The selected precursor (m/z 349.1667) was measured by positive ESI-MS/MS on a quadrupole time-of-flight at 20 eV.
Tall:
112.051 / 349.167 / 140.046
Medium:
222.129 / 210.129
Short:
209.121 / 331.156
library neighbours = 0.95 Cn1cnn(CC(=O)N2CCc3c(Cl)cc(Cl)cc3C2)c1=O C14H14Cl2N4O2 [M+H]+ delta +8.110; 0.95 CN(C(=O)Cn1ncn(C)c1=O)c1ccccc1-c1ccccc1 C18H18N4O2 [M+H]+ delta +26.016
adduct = [M+H]+
formula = C20H20N4O2
fragments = 222.129 C16H16N+; 140.046 C5H6N3O2+; 112.051 C4H6N3O+
smiles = Cn1cnn(CC(=O)N2CCCc3cc(-c4ccccc4)ccc32)c1=O
